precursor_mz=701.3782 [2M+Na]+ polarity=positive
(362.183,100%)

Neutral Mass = 339.1947
Formula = C20H25N3O2
Fragments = 362.183 C20H25N3NaO2+
Instrument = Bruker timsTOF Pro 2
Collision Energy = 20/40/60 eV combined
Ccs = 263.9
